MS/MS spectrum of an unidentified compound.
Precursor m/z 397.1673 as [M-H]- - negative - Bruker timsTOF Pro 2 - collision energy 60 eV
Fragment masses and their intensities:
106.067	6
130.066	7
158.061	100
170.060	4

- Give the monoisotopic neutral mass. 398.1743
- PRECURSOR_FORMULA: C24H21N4O2-
- Composition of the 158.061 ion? C10H8NO-
- Neutral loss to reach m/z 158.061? C14H13N3O
- What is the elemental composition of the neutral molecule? C24H22N4O2
- What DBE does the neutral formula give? 16
- Which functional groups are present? amide, lactam, aniline nitrogen, benzene ring, pyridine, pyrrolidine
- Structural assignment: C(=O)(c1ccc(N(C)c2ccccc2)nc1)N1CCC2(C1)C(=O)Nc1ccccc12
- Identity: 1'-{6-[methyl(phenyl)amino]pyridine-3-carbonyl}-1,2-dihydrospiro[indole-3,3'-pyrrolidin]-2-one
